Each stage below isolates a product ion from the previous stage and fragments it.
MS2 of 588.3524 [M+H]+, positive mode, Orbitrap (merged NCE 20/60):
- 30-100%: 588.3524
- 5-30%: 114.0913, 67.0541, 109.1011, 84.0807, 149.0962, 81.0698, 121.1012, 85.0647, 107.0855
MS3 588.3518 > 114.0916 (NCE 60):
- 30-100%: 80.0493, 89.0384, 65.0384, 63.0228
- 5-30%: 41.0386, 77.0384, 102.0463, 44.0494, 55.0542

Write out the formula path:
C33H50NO8+ -(C27H38O7)-> C6H12NO+
FORMULA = C33H49NO8
SMILES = CC1=C2C(=O)C3C(CC=C4CC(OC5OC(CO)C(O)C(O)C5O)CCC43C)C2CCC12OC1CC(C)CNC1C2C
NAME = Pseudojervine
MAIN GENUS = Veratrum
